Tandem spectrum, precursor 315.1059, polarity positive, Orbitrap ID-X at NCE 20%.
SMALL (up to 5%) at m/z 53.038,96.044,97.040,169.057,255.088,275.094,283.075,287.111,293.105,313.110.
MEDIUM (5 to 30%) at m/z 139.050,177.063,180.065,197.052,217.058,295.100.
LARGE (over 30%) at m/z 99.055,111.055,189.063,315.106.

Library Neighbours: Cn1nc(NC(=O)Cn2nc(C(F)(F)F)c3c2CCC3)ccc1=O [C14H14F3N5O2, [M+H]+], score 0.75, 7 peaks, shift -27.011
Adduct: [M+H]+
Formula: C13H13F3N4O2
Smiles: Cc1cc(NC(=O)Cn2nc(C(F)(F)F)cc2C2CC2)no1
